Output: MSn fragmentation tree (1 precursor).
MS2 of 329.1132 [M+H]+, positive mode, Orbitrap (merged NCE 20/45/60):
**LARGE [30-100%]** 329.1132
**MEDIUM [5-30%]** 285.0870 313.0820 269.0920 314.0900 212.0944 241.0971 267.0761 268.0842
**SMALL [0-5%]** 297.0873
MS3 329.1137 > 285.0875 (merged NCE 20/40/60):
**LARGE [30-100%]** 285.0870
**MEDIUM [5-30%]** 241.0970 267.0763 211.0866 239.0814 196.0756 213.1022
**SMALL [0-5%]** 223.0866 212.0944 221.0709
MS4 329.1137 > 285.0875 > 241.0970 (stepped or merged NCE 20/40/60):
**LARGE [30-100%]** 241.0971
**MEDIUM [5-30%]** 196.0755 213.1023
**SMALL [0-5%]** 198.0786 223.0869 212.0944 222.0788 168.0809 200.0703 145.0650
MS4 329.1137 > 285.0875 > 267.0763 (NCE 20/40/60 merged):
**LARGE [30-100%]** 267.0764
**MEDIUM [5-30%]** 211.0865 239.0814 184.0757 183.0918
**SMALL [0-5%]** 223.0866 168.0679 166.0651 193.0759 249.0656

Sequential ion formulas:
C17H17N2O5+ -(C2H4O)-> C15H13N2O4+ -(CO2)-> C14H13N2O2+
C17H17N2O5+ -(C2H4O)-> C15H13N2O4+ -(H2O)-> C15H11N2O3+
Molecular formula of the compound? C17H16N2O5
Class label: Diazanaphthalenes / Naphthyridines
Canonical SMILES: COc1cc2nc(O)c3c(C)nc(C)c(C(=O)O)c3c2cc1OC
